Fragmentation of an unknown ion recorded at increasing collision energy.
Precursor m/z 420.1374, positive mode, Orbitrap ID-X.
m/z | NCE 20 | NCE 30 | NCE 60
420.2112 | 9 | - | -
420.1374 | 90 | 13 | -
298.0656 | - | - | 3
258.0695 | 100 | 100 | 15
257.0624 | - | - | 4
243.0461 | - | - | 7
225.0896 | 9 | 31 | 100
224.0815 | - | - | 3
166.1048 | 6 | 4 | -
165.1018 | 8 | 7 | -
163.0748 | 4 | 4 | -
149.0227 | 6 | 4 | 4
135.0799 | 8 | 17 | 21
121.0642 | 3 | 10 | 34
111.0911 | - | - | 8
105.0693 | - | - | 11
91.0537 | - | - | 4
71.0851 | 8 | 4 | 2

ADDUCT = [M+H]+
FRAGMENTS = 258.0695 C13H12N3OS+, 135.0799 C9H11O+, 121.0642 C8H9O+, 105.0693 C8H9+
FORMULA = C23H21N3O3S
SMILES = COc1cccc(CCC(=O)Nc2ccc3c(c2)Sc2ncccc2C(=O)N3C)c1
